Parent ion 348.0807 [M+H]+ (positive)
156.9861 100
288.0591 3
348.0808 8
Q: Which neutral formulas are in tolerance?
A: C12H23Cl2NO4S (+2.7 ppm), C18H15ClFNO3 (+2.8 ppm), C10H13N5O9 (+6.0 ppm); 103 CHNOPSFCl formulas within 10 ppm
Q: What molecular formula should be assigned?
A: C18H15ClFNO3
Q: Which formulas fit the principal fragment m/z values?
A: 156.9861 C7H3ClFO+
Q: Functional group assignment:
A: ester, amide, methoxy, benzene ring, aryl fluoride, aryl chloride
Q: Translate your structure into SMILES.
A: COC(=O)C1CCN(C(=O)c2ccc(F)cc2Cl)c2ccccc21
Q: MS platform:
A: Bruker timsTOF Pro 2
Q: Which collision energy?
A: 20 eV
Q: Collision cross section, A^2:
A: 170.7
